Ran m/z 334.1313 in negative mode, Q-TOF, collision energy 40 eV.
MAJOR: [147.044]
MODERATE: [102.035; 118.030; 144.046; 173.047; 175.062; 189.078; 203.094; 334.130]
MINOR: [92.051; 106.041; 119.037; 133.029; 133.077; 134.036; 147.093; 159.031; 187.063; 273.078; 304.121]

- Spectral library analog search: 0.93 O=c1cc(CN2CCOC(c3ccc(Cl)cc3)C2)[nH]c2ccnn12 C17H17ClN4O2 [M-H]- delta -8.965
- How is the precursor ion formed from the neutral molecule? [M-H]-
- Which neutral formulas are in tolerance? C18H17N5O2 (+1.0 ppm), C16H22N3O3P (-3.9 ppm), C10H22ClN9S (-6.5 ppm); 49 CHNOPSFCl formulas within 10 ppm
- Anyone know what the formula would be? C18H17N5O2
- Structural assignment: C(c1cc(=O)n2nccc2[nH]1)N1CCOC(c2cccc(C#N)c2)C1
